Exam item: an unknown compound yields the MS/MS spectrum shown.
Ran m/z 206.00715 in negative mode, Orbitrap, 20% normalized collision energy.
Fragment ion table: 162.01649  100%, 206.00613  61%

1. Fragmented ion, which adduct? [M-H]-
2. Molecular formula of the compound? C7H4F3NO3
3. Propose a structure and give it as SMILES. O=C(O)c1cc(C(F)(F)F)c[nH]c1=O
